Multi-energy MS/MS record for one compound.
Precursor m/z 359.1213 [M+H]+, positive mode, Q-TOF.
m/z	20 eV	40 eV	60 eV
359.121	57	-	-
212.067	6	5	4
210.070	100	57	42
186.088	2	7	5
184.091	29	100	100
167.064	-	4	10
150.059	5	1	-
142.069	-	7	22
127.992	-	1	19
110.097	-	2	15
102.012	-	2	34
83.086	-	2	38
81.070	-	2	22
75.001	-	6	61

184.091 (C8H14N3S+) becomes the base peak at high energy, while 210.070 (C9H12N3OS+) holds that role at low energy.
Fragments	210.070 C9H12N3OS+; 184.091 C8H14N3S+; 167.064 C8H11N2S+; 127.992 C3H2N3OS+; 102.012 C2H4N3S+; 83.086 C6H11+; 81.070 C6H9+
Formula	C14H22N4O3S2
Smiles	c1(C2CCCCC2)nnc(NC(=O)NC2CCS(=O)(=O)CC2)s1
